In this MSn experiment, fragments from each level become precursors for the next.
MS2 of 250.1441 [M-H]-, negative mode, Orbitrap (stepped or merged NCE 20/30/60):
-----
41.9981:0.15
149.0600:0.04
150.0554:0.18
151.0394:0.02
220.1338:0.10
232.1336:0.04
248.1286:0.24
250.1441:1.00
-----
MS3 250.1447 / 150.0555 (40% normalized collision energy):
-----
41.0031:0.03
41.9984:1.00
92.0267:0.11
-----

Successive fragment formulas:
C14H20NO3-, minus C6H12O gives C8H8NO2-
{"formula": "C14H21NO3", "smiles": "COc1cccc(C(=O)NC(CO)CC(C)C)c1"}
